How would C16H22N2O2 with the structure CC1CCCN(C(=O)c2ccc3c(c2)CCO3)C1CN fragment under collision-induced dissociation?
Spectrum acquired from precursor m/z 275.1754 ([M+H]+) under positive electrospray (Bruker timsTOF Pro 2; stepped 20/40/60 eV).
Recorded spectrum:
Peak m/z = 91.0548, 112.1128, 119.0501, 147.0449, 258.1495, 275.1759
Int. = 18, 5, 12, 100, 22, 60
annotation = C7H7+, C7H14N+, C8H7O+, C9H7O2+, C16H20NO2+, C16H23N2O2+
